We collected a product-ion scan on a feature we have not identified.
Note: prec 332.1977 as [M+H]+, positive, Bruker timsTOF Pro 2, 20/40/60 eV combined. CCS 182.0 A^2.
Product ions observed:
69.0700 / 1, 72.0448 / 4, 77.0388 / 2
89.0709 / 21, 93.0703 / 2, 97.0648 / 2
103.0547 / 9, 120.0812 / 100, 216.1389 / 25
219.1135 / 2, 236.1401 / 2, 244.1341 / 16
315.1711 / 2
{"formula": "C18H25N3O3", "smiles": "NC(=O)CCNC(=O)C(Cc1ccccc1)NC(=O)C1CCCC1"}
